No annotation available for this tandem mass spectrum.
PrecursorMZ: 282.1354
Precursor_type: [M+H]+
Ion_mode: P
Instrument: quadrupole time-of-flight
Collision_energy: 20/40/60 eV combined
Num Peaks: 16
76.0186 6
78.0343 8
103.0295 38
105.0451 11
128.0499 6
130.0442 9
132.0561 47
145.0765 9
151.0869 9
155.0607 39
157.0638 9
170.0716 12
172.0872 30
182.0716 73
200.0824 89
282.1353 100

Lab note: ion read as [M+H]+, so M = 282.1354 - 1.0073 = 281.1281 Da.
We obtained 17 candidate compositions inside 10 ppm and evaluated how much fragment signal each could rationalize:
C15H15N5O +1.6 ppm, 98%
C12H16FN5O2 -2.4 ppm, 44%
C13H20N3O2P -4.2 ppm, 44%
C10H15F4N5 +6.3 ppm, 45%
Fragment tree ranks C15H15N5O first (+1.6 ppm, RDBE 11).
With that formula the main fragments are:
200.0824 C11H10N3O+, loss of C4H6N2
172.0872 C10H10N3+, loss of C5H6N2O
170.0716 C10H8N3+, loss of C5H8N2O
155.0607 C10H7N2+, loss of C5H9N3O
151.0869 C8H11N2O+, loss of C7H5N3
145.0765 C9H9N2+, loss of C6H7N3O
132.0561 C7H6N3+, loss of C8H10N2O
105.0451 C6H5N2+, loss of C9H11N3O
103.0295 C6H3N2+, loss of C9H13N3O
Fragment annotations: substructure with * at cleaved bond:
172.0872 *C1CCN(c2ncccc2C#N)C1
170.0716 *C1CCN(c2ncccc2C#N)C1
145.0765 *c1cccnc1N1CCC(*)C1
105.0451 *c1ncccc1C#N
Output: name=2-[3-(3-cyclopropyl-1,2,4-oxadiazol-5-yl)pyrrolidin-1-yl]pyridine-3-carbonitrile; formula=C15H15N5O; smiles=N#Cc1cccnc1N1CCC(c2nc(C3CC3)no2)C1
